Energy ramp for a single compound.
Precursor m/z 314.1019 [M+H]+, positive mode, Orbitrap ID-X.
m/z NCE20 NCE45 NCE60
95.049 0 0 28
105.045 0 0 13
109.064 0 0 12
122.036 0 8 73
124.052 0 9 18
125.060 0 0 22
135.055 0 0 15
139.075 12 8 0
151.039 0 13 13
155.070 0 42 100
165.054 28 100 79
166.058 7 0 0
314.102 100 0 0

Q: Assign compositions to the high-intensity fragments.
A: 165.054 C9H9O3+, 151.039 C8H7O3+, 139.075 C8H11O2+, 125.060 C7H9O2+, 124.052 C7H8O2+, 122.036 C7H6O2+, 109.064 C7H9O+, 95.049 C6H7O+
Q: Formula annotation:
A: C17H15NO5
Q: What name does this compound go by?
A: 3,5-dimethoxy-N-(1-oxo-1,3-dihydro-2-benzofuran-5-yl)benzamide
Q: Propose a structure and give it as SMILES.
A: c1cc(NC(=O)c2cc(OC)cc(OC)c2)cc2c1C(=O)OC2
